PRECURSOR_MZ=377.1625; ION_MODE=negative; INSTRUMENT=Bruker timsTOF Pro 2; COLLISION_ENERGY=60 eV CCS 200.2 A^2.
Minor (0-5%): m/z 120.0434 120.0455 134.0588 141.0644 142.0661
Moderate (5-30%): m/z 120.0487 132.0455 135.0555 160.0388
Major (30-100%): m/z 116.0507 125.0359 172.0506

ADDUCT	[M-H]-
FORMULA	C21H22N4O3
RDBE	13
SMILES	c1ccccc1C(=O)NCC(=O)NC(c1nc(-c2ccccc2)no1)C(C)C
